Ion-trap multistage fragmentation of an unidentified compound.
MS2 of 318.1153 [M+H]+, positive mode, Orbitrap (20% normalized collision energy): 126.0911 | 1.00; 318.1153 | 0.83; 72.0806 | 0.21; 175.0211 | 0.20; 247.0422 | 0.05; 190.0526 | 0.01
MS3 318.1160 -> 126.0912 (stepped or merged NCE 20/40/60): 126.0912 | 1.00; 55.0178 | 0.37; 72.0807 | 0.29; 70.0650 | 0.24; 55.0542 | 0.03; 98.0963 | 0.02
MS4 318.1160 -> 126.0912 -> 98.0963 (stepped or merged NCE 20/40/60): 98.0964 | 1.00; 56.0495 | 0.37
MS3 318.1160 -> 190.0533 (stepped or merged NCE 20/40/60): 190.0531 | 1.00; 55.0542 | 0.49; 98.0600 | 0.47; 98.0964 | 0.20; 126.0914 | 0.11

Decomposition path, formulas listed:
C17H20NO3S+ -(C10H8O2S)-> C7H12NO+ -(CO)-> C6H12N+
C17H20NO3S+ -(C10H8)-> C7H12NO3S+
So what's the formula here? C17H19NO3S
Structure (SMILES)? O=C(CCS(=O)(=O)c1ccc2ccccc2c1)N1CCCC1
